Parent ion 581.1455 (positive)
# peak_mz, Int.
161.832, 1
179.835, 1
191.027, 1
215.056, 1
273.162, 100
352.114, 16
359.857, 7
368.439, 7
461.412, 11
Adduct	[2M+Na]+
Formula	C13H14ClN3O2
Rdbe	8
Smiles	COC(CNC(=O)c1cnc[nH]1)c1cccc(Cl)c1
Instrument	Bruker timsTOF Pro 2
Collision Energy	60 eV
Ccs	252.0
